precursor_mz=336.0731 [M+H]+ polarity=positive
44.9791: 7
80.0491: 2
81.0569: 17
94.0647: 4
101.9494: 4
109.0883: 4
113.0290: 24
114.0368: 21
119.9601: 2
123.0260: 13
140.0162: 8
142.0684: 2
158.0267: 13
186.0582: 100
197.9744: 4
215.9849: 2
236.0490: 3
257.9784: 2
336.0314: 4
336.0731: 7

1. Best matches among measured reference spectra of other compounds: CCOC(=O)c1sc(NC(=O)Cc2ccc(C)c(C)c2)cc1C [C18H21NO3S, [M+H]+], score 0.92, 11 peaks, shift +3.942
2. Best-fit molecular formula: C16H17NO3S2
3. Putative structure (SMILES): CCOC(=O)c1sc(NC(=O)CSc2ccccc2)cc1C
4. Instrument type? Orbitrap ID-X
5. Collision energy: merged NCE 20/30/60
